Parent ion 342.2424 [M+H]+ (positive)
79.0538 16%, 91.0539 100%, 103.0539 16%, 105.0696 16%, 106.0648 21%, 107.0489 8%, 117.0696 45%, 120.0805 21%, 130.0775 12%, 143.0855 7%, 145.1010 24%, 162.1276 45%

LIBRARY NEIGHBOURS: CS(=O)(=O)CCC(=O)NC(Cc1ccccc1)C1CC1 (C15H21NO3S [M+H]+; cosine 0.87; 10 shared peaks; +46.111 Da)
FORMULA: C22H31NO2
PRECURSOR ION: C22H32NO2+
FRAGMENTS: 162.1276 C11H16N+, 145.1010 C11H13+, 120.0805 C8H10N+, 117.0696 C9H9+, 106.0648 C7H8N+, 105.0696 C8H9+, 103.0539 C8H7+, 91.0539 C7H7+
SMILES: CCCC(NC(CCC)C(O)c1ccccc1)C(O)c1ccccc1
INSTRUMENT: Orbitrap ID-X
COLLISION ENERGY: NCE 60
